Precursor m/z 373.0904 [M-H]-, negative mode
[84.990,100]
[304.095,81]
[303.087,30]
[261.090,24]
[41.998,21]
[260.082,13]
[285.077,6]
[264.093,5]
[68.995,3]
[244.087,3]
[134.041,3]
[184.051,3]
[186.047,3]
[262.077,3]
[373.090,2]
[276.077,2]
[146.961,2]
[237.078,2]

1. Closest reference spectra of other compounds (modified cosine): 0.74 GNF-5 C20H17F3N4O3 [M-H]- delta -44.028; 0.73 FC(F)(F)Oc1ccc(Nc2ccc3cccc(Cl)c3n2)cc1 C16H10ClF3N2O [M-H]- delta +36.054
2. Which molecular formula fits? C18H13F3N4O2
3. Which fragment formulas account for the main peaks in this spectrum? 260.082 C16H10N3O-; 244.087 C16H10N3-; 184.051 C10H6N3O-; 84.990 CF3O-; 68.995 CF3-; 41.998 CNO-
4. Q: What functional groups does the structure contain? amide; aniline nitrogen; benzene ring; pyrimidine; trifluoromethyl
5. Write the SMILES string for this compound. NC(=O)c1cccc(-c2cc(Nc3ccc(OC(F)(F)F)cc3)ncn2)c1
6. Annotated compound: GNF-2
7. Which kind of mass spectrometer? Orbitrap ID-X
8. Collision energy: 60% (normalized)
